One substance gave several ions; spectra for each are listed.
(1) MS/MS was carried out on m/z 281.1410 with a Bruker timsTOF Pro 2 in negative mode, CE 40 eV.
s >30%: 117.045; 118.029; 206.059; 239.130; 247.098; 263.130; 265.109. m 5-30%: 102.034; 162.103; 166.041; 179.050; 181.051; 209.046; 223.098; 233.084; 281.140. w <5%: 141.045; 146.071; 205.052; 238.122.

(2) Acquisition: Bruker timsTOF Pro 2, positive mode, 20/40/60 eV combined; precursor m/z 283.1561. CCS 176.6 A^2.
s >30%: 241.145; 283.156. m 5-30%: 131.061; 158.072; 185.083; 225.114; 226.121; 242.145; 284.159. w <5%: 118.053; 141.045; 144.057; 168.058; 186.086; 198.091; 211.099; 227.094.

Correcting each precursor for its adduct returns 282.1483 from 281.1410 as [M-H]-; 282.1488 from 283.1561 as [M+H]+.
Question: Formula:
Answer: C16H18N4O
Question: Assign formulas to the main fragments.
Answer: from the [M+H]+ precursor, 241.145 C14H17N4+, 225.114 C13H13N4+, 185.083 C10H9N4+, 144.057 C8H6N3+
Question: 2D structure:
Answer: C(#N)c1ccc(-n2nc(C(C)(C)C)cc2NC(C)=O)cc1
Question: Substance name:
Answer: N-[3-tert-butyl-1-(4-cyanophenyl)-1H-pyrazol-5-yl]acetamide
